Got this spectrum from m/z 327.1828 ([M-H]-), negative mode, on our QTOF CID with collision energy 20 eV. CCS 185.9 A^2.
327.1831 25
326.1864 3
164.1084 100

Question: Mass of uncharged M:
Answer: 328.1899
Question: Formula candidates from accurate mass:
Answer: C18H24N4O2 (+0.5 ppm), C18H32OS2 (+1.9 ppm), C15H28ClF3N2 (+2.3 ppm), C18H29FO2S (+8.7 ppm); 30 CHNOPSFCl formulas within 10 ppm
Question: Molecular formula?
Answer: C18H24N4O2
Question: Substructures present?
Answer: urea; furan; pyrazole
Question: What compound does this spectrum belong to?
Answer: N-(3-cyclopropyl-1-methyl-1H-pyrazol-4-yl)-2-(furan-2-yl)azepane-1-carboxamide
Question: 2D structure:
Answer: Cn1cc(NC(=O)N2CCCCCC2c2ccco2)c(C2CC2)n1
